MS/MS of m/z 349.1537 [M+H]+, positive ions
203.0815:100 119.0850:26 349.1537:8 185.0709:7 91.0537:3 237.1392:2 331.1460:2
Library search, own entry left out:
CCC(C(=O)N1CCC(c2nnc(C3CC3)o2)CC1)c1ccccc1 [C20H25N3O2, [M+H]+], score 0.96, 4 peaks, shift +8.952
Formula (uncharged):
C21H20N2O3
Are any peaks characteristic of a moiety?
91.0537 = benzyl/tropylium
Functional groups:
amide, benzene ring, furan
Please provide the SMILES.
c1ccc(C(=O)Nc2ccccc2NC(=O)C(CC)c2ccccc2)o1
Instrument:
Orbitrap ID-X
Energy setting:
15% (normalized)
